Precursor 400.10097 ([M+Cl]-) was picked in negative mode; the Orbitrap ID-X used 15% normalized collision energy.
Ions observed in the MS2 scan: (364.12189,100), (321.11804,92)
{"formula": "C19H19N5OS", "smiles": "CCc1c(C#N)c(SC(C(N)=O)c2ccccc2)nc(N(C)C)c1C#N"}
